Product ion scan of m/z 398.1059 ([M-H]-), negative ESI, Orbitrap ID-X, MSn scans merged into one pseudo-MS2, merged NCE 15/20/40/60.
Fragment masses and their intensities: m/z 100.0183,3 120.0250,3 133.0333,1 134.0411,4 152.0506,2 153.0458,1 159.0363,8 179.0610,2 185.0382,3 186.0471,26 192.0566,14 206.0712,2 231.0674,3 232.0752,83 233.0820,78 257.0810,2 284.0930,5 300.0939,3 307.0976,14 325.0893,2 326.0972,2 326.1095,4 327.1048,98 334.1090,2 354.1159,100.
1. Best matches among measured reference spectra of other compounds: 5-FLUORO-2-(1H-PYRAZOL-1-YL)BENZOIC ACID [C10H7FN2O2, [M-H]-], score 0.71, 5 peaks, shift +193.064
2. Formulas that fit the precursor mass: C22H14FN5O2 (+0.1 ppm), C16H21F4NO4S (+1.1 ppm), C19H23F2NO2S2 (-1.6 ppm); 78 CHNOPSFCl formulas within 5 ppm
3. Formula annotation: C22H14FN5O2
4. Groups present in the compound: carboxylic acid; benzene ring; pyridine; imidazole; aryl fluoride
5. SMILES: O=C(O)c1ccc(-c2cnc3ncc(Cc4ccc5ncccc5c4)n3n2)cc1F
